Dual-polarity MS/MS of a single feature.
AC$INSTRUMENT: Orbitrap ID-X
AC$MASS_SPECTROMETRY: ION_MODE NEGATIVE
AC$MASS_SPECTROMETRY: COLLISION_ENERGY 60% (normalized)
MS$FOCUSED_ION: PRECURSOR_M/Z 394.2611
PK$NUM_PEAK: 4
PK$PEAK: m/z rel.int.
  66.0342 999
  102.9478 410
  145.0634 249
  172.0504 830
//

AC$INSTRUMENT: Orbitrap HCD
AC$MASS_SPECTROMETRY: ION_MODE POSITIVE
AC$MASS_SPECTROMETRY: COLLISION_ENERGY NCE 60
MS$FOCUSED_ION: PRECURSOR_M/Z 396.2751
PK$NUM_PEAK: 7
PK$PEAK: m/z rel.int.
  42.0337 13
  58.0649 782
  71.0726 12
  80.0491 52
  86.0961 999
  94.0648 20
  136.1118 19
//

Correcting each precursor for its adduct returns 395.2684 from 394.2611 as [M-H]-; 395.2678 from 396.2751 as [M+H]+.
{"formula": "C23H33N5O", "smiles": "Cc1nc2cc(NC(=O)C(CC(C)C)n3cccc3)ccc2n1CCCN(C)C"}
